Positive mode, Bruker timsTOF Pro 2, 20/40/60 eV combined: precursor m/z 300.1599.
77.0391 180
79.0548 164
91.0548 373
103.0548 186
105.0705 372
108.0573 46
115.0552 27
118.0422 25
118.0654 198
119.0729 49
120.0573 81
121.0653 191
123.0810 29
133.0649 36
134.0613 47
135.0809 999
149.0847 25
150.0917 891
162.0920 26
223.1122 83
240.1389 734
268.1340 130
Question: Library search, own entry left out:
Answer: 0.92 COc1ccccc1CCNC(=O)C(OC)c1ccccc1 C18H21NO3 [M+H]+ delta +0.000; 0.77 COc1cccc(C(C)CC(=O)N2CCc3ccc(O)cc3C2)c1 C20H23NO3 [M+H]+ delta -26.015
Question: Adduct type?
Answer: [M+H]+
Question: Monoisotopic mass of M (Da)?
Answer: 299.1521
Question: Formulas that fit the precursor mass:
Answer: C18H21NO3 (+1.6 ppm), C13H22ClN5O (+4.5 ppm), C12H23F2NO5 (-6.0 ppm); 26 CHNOPSFCl formulas within 10 ppm
Question: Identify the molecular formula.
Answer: C18H21NO3
Question: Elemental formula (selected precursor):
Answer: C18H22NO3+
Question: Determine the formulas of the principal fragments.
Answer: 240.1389 C16H18NO+; 150.0917 C9H12NO+; 135.0809 C9H11O+; 121.0653 C8H9O+; 118.0654 C8H8N+; 105.0705 C8H9+; 103.0548 C8H7+; 91.0548 C7H7+
Question: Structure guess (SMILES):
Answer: COc1ccc(CCNC(=O)C(OC)c2ccccc2)cc1
